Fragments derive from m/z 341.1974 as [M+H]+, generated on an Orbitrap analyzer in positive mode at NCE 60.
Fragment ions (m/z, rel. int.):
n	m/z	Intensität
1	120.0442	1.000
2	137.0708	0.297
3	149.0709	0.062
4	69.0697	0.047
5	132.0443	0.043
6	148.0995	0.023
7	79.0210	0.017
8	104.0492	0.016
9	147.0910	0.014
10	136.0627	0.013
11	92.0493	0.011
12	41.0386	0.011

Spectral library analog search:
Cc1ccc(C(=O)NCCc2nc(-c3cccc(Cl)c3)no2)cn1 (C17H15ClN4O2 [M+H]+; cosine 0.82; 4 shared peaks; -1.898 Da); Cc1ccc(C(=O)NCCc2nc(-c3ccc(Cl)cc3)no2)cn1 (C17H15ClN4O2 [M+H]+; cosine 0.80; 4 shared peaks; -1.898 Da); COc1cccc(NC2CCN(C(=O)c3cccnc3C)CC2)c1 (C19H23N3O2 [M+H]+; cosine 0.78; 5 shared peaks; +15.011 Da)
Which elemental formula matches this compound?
C19H24N4O2
Q: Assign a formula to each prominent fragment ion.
149.0709 C8H9N2O+; 137.0708 C7H9N2O+; 132.0443 C8H6NO+; 120.0442 C7H6NO+; 69.0697 C5H9+
List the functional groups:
benzene ring
Best-matching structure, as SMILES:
N=C(N)c1ccc(OCCCCCOc2ccc(C(=N)N)cc2)cc1
Can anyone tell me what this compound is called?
pentamidine
